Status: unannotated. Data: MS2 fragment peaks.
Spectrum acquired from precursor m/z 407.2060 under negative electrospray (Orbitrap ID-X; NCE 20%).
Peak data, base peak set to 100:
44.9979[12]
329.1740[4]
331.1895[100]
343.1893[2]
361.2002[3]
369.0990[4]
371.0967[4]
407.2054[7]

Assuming [M+HCOO]-, what neutral mass results? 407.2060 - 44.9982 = 362.2078 Da.
19 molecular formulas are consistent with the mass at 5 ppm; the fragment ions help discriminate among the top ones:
C15H31N4O4P -1.4 ppm, 93%
C16H31ClN4O3 -1.9 ppm, 93%
C21H30O5 -4.2 ppm, 93%
Result: C21H30O5 (-4.2 ppm, RDBE 7). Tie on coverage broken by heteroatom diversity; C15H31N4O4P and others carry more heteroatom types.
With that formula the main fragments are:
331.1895 C20H27O4-, loss of C2H4O3
329.1740 C20H25O4-, loss of C2H6O3
Cleaved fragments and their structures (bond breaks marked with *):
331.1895 *C(=O)C1(O)CCC2C3CCC4=CC(=O)CCC4(C)C3C(O)CC21C
329.1740 *C(=O)C1(O)CCC2C3CCC4=CC(=O)CCC4(C)C3C(O)CC21C
The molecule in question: hydrocortisone (C21H30O5), SMILES CC12CCC(=O)C=C1CCC1C2C(O)CC2(C)C1CCC2(O)C(=O)CO.
Any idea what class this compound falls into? Hydroxysteroids
Taxonomic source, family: Hominidae
